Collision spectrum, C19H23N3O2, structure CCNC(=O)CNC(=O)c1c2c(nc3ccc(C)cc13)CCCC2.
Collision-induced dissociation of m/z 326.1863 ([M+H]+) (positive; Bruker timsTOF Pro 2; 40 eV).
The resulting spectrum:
<masses>181.0891 196.1128 197.1200 224.1077 253.1340 326.1873</masses>
<heights>28 299 211 999 530 27</heights>
